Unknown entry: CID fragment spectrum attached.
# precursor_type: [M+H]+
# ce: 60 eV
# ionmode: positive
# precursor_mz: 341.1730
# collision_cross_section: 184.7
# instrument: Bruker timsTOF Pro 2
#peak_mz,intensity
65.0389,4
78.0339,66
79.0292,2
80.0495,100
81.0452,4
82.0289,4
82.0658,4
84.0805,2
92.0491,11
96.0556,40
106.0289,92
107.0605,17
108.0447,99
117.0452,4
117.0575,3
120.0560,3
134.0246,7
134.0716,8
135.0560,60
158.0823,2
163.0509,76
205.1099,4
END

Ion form [M+H]+; neutral M computed as 341.1730 - 1.0073 = 340.1657.
Candidates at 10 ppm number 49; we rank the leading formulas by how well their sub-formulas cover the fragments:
C17H20N6O2 +2.8 ppm, 100%
C12H21ClN10 +5.3 ppm, 100%
C16H24N2O6 +6.7 ppm, 100%
Fragment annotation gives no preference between C17H20N6O2 and C12H21ClN10; C17H20N6O2 is the formula (+2.8 ppm, RDBE 11).
Main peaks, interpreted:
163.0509 C8H7N2O2+, loss of C9H14N4
108.0447 C6H6NO+, loss of C11H15N5O
106.0289 C6H4NO+, loss of C11H17N5O
80.0495 C5H6N+, loss of C12H15N5O2
78.0339 C5H4N+, loss of C12H17N5O2
Product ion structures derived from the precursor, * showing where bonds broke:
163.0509 *C(=O)c1ccc(C(=O)NC)nc1
78.0339 *c1ccc(*)nc1
Confirmed: CNC(=O)c1ccc(C(=O)N2CCC(Nc3cccnn3)CC2)cn1 (C17H20N6O2).
